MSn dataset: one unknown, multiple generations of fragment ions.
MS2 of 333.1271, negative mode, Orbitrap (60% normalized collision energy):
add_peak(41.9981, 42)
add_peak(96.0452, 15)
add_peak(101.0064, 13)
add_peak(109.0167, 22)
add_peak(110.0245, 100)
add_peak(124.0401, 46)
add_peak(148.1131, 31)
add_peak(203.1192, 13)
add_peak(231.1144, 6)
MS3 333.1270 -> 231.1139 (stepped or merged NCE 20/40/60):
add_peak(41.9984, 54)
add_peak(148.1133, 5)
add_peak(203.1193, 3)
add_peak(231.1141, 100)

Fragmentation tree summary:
C17H21N2O3S- -(C4H6OS)-> C13H15N2O2-
Which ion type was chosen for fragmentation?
[M-H]-
What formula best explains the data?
C17H22N2O3S
Give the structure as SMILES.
CCCCc1ccc(NC(=O)CN2C(=O)CSC(C)C2=O)cc1
